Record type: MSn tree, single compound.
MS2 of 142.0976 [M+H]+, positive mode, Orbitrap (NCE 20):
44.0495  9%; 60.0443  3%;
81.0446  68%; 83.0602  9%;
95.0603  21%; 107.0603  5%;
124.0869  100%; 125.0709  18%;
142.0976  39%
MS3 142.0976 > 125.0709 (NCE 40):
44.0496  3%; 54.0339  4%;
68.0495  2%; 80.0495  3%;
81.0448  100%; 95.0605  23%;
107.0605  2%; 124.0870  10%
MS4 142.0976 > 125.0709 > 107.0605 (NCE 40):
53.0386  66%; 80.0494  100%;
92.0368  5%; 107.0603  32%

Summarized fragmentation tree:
C6H12N3O+ -(H3N)-> C6H9N2O+ -(H2O)-> C6H7N2+
1. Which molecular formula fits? C6H11N3O
2. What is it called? L-histidinol
3. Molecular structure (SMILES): NC(CO)Cc1cnc[nH]1
4. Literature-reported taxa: Escherichia coli, Phaseolus vulgaris
